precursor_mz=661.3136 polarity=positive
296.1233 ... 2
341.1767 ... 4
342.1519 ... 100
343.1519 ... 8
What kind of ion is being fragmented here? [2M+Na]+
Calc. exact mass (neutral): 319.1620
Top-ranked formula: C13H20F3N5O
Deduced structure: Cn1cc(CNC(=O)N2CCCN(CC(F)(F)F)CC2)cn1
Which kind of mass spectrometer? Bruker timsTOF Pro 2
Collision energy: 40 eV
CCS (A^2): 229.0
